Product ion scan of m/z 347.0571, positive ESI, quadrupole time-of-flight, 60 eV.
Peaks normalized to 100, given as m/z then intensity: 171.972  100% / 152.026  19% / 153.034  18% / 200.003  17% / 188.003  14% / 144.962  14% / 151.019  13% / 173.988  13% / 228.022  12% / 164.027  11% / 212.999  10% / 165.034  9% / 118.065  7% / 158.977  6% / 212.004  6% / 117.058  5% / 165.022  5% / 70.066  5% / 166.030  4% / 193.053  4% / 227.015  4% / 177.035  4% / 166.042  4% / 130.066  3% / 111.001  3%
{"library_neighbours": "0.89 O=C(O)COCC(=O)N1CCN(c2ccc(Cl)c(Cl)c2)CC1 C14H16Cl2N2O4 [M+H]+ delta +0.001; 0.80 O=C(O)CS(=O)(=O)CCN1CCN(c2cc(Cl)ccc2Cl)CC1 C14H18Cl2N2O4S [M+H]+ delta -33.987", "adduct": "[M+H]+", "neutral_mass": "346.0487", "formula": "C14H16Cl2N2O4", "groups": "carboxylic acid, amide, aniline nitrogen, benzene ring, piperazine, aryl chloride", "smiles": "c1(Cl)cc(Cl)ccc1N1CCN(C(=O)COCC(=O)O)CC1", "name": "2-{2-[4-(2,4-dichlorophenyl)piperazin-1-yl]-2-oxoethoxy}acetic acid"}
